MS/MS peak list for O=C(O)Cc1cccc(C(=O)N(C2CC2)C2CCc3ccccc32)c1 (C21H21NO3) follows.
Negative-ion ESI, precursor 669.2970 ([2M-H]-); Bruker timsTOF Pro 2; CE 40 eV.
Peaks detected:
- S [>30%]: 290.1548,174.0921
- M [5-30%]: 115.0564
